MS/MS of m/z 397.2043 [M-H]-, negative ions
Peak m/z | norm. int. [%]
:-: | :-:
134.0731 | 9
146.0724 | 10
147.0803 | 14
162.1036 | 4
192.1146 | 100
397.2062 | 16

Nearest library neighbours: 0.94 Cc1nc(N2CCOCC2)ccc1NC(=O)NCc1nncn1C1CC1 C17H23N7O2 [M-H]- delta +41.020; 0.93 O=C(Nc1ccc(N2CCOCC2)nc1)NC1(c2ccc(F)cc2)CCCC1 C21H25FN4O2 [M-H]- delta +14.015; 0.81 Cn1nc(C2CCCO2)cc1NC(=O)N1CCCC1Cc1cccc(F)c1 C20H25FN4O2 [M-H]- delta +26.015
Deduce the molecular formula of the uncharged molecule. C22H27FN4O2
Which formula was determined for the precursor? C22H26FN4O2-
Annotated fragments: 192.1146 C10H14N3O-; 162.1036 C9H12N3-; 146.0724 C8H8N3-
Exam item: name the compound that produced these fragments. 3-[1-(4-fluorophenyl)cyclopentyl]-1-[2-methyl-6-(morpholin-4-yl)pyridin-3-yl]urea
Enter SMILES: Cc1nc(N2CCOCC2)ccc1NC(=O)NC1(c2ccc(F)cc2)CCCC1
Instrument: Bruker timsTOF Pro 2
Energy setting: 20/40/60 eV combined
Collision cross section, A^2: 208.1
